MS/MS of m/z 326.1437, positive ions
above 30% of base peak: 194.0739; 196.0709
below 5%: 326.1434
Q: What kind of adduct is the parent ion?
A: [M+H]+
Q: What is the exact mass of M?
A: 325.1357
Q: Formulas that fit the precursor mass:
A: C16H21ClFN3O (+2.2 ppm), C14H25F2NOS2 (+5.7 ppm), C13H21F2NO6 (+8.4 ppm); 37 CHNOPSFCl formulas within 10 ppm
Q: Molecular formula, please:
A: C16H21ClFN3O
Q: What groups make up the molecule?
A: amide; tertiary amine; aniline nitrogen; benzene ring; pyrrolidine; aryl chloride
Q: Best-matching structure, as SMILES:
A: NC(=O)C1CC(F)CN1Cc1c(Cl)cccc1N1CCCC1
Q: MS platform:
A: Bruker timsTOF Pro 2
Q: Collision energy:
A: 20 eV
Q: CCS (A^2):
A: 167.4
